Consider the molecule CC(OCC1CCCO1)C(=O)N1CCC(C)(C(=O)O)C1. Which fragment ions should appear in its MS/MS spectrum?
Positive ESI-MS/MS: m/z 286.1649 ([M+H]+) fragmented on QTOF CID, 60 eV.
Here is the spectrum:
{"mz": [67.0542,82.0650,84.0809,85.0650,95.0725,110.0967,112.0758,156.1023],
 "intensity": [19,31,100,9,12,54,12,31]}
Collision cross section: 163.7
